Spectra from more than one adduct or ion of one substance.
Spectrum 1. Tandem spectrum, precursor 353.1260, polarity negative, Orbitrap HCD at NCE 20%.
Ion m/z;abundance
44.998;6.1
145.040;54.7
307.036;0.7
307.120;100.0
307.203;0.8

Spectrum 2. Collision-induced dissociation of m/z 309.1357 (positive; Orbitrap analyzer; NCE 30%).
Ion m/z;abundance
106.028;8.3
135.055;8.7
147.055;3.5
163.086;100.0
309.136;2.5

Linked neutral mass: 308.1278 from 353.1260 as [M+HCOO]-, 308.1284 from 309.1357 as [M+H]+
1. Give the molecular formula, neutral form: C17H16N4O2
2. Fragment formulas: from the [M+H]+ precursor, 163.086 C9H11N2O+, 147.055 C8H7N2O+, 135.055 C7H7N2O+, 106.028 C6H4NO+
3. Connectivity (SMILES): c1cc(C(=O)NCCCn2cnc3ccccc3c2=O)ccn1
